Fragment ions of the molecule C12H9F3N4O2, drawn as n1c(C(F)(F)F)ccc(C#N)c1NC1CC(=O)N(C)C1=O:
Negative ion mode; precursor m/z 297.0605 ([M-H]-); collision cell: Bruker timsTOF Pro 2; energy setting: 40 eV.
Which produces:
short at m/z 213.029 [C9H4F3N2O-], 171.019.
medium at m/z 212.044 [C9H5F3N3-], 185.033 [C8H4F3N2-], 159.017 [C6H2F3N2-], 116.025 [C6H2N3-].
tall at m/z 186.028 [C7H3F3N3-].
Ion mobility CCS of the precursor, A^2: 159.6
